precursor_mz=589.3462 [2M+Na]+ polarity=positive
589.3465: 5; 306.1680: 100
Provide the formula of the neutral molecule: C15H25NO4. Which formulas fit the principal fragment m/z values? 306.1680 C15H25NNaO4+. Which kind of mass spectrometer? Bruker timsTOF Pro 2. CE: 20 eV. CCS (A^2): 232.6.
